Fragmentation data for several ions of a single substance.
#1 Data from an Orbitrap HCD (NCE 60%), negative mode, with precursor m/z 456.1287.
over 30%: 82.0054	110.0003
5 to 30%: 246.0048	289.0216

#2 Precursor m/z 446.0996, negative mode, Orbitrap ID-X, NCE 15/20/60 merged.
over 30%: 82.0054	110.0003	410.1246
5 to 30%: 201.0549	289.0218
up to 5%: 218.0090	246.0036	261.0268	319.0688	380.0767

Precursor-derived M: 411.1305 from 456.1287 as [M+HCOO]-; 411.1302 from 446.0996 as [M+Cl]-.
formula	C22H21NO7
fragments	from the [M+HCOO]- precursor, 110.0003 C5H2O3-; 82.0054 C4H2O2-
smiles	COc1cc(NC(=O)c2cc(=O)c(OCc3ccccc3)co2)cc(OC)c1OC
